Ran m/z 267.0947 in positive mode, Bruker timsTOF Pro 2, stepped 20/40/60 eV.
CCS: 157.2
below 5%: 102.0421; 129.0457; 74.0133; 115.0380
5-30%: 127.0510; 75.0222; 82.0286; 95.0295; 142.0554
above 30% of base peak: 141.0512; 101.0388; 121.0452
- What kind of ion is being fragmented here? [M+H]+
- Precursor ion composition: C13H13F2N2O2+
- Which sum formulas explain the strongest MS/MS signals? 141.0512 C8H7F2+, 127.0510 C5H7N2O2+, 121.0452 C8H6F+, 101.0388 C8H5+, 75.0222 C6H3+
- Top-ranked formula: C13H12F2N2O2
- What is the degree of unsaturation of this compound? 8
- Connectivity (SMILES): Cc1cc(C(=O)NC(C)c2ccc(F)cc2F)on1
